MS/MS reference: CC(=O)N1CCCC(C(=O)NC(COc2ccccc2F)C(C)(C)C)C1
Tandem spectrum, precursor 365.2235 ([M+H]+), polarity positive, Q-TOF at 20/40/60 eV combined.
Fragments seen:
+++, 30-100%: m/z 84.081	112.076	153.103	365.224
++, 5-30%: m/z 111.092	126.092	154.087	212.145
+, 0-5%: m/z 69.070	83.085	139.056	253.191
